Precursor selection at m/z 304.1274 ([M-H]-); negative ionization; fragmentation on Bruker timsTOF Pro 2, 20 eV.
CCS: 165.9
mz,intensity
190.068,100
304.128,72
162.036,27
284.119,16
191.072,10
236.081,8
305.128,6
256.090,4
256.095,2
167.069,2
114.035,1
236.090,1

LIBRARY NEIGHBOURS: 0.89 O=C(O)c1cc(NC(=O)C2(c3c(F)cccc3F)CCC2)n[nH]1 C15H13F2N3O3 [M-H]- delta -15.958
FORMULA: C16H17F2N3O
FRAGMENTS: 284.119 C16H15FN3O-, 256.090 C14H11FN3O-, 236.081 C14H10N3O-, 190.068 C11H9FNO-, 162.036 C9H5FNO-
SMILES: O=C(NCCc1cn[nH]c1)C1(c2c(F)cccc2F)CCC1
